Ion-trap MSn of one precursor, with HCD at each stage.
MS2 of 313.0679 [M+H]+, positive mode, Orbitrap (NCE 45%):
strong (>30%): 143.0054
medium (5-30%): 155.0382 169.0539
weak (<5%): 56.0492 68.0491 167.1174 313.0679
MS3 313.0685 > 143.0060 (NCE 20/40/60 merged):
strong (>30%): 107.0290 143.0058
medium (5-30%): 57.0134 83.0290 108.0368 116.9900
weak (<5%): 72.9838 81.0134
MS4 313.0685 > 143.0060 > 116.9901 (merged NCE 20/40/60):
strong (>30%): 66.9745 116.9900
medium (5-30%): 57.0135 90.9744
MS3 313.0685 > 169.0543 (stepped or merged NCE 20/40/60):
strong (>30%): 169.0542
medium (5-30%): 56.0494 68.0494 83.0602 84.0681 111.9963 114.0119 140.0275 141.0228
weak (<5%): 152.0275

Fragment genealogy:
C13H15ClFN4S+ -(C6H10N4S)-> C7H5ClF+ -(C2H2)-> C5H3ClF+
C13H15ClFN4S+ -(C7H6ClF)-> C6H9N4S+
formula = C13H14ClFN4S
smiles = Fc1cccc(Cl)c1CN1CCN(c2cnsn2)CC1
